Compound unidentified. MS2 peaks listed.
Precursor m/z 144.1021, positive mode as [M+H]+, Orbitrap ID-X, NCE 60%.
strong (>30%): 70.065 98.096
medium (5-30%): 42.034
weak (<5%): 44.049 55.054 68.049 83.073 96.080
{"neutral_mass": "143.0946", "formula": "C7H13NO2", "np_class": "Alkaloids; Ornithine alkaloids", "groups": "carboxylic acid; tertiary amine; piperidine", "smiles": "CN1CCCCC1C(=O)O", "name": "1-Methylpiperidine-2-carboxylic acid"}
